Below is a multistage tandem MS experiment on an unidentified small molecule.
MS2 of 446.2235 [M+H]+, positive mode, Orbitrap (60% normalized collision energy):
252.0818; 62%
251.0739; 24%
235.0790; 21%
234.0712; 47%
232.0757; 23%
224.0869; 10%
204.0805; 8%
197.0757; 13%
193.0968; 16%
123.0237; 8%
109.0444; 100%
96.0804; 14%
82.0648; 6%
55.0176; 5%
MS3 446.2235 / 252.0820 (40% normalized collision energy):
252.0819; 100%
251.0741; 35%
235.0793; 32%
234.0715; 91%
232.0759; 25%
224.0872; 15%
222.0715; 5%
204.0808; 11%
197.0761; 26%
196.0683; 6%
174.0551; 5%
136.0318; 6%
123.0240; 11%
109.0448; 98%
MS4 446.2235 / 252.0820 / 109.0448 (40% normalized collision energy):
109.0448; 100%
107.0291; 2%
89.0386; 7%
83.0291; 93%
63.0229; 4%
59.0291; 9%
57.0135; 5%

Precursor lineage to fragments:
C27H29FN3O2+, minus C11H18N2O gives C16H11FNO+, minus C9H5NO gives C7H6F+
Q: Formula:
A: C27H28FN3O2
Q: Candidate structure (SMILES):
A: O=C(c1cc2ccccc2n1Cc1ccccc1F)N1CCC2C(CCC(=O)N2C2CC2)C1
